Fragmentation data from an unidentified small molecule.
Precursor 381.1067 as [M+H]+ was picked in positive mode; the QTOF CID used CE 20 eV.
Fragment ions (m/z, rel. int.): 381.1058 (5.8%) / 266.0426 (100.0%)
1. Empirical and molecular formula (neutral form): C18H15F3N2O4
2. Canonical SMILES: O=C(O)C1CCCN1C(=O)c1ccc(Oc2ccc(C(F)(F)F)cn2)cc1
